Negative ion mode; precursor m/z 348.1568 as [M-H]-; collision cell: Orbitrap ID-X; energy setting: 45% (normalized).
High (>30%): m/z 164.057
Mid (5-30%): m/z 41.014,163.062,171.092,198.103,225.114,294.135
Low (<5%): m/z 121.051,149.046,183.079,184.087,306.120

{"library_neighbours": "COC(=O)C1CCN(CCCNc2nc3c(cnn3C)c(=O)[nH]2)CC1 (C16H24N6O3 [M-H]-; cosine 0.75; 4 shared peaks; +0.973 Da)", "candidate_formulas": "C9H25ClFN7O4 (+0.1 ppm), C13H19F4N7 (+0.8 ppm), C18H19N7O (-3.0 ppm), C16H28ClNO5 (-4.4 ppm); 27 CHNOPSFCl formulas within 5 ppm", "formula": "C18H19N7O", "fragments": "198.103 C12H12N3-, 183.079 C11H9N3-, 171.092 C11H11N2-, 164.057 C6H6N5O-, 149.046 C6H5N4O-, 121.051 C5H5N4-", "smiles": "Cc1ccc(C)c(-n2ncc(Nc3nc4c(cnn4C)c(=O)[nH]3)c2C)c1"}
